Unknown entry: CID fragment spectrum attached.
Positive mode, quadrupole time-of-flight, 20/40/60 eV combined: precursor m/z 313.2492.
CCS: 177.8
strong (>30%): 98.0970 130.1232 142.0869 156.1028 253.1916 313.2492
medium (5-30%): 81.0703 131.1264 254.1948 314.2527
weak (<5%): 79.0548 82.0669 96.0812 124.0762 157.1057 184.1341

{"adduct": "[M+H]+", "neutral_mass": "312.2413", "precursor_ion": "C17H33N2O3+", "fragments": "253.1916 C14H25N2O2+, 156.1028 C8H14NO2+, 142.0869 C7H12NO2+, 130.1232 C7H16NO+, 98.0970 C6H12N+", "formula": "C17H32N2O3", "rdbe": "3", "groups": "methoxy; urea; piperidine", "smiles": "COC1CN(C(=O)NC2CCC(OC(C)C)CC2)CCC1C", "name": "3-methoxy-4-methyl-N-[4-(propan-2-yloxy)cyclohexyl]piperidine-1-carboxamide"}
